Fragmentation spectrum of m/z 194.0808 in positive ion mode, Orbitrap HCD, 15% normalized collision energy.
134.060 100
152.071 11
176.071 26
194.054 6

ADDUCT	[M+H]+
CANDIDATE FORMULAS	C8H13F2NS (-0.8 ppm), C10H11NO3 (-1.9 ppm), C5H12ClN5O (+2.5 ppm)
FORMULA	C10H11NO3
